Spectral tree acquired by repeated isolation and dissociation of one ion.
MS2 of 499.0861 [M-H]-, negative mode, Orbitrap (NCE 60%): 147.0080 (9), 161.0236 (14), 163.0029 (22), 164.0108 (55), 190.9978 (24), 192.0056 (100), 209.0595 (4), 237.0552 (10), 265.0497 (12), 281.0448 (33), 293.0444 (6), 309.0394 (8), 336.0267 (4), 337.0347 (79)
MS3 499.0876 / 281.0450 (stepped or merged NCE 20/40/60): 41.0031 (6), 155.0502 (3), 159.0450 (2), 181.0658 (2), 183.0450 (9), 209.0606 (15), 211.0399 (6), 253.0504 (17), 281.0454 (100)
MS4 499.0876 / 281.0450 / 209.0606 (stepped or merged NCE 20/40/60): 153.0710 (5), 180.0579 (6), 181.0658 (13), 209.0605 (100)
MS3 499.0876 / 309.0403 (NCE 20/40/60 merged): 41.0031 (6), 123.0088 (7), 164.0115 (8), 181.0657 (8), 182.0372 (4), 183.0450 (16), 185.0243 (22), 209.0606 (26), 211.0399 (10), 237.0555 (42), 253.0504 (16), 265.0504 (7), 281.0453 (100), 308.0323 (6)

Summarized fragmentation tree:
C24H19O12-, minus C7H10O6 gives C17H9O6-
Question: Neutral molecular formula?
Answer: C24H20O12
Question: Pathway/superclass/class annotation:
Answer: Shikimates and Phenylpropanoids; Coumarins; Simple coumarins
Question: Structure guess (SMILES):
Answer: O=c1ccc2ccc(Oc3cc4cc(O)c(OC5OC(CO)C(O)C(O)C5O)cc4oc3=O)cc2o1
Question: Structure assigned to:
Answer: demethyldaphnoretin-7-O-glucoside
